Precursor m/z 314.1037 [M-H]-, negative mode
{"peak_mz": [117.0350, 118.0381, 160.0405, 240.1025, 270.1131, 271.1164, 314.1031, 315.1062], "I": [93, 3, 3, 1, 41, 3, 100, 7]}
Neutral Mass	315.1107
Candidate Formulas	C17H17NO5 (+1.0 ppm), C16H18N3O2P (-8.5 ppm), C17H18ClN3O (-9.1 ppm); 47 CHNOPSFCl formulas within 10 ppm
Formula	C17H17NO5
Neutral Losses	CO2 (carbon dioxide) to 270.1131
Rdbe	10
Groups	carboxylic acid, amide, benzene ring, pyrrolidine, furan
Smiles	O=C(c1coc2ccccc12)N1CC2COCCC2(C(=O)O)C1
Instrument	Bruker timsTOF Pro 2
Collision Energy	stepped 20/40/60 eV
Ccs	177.5
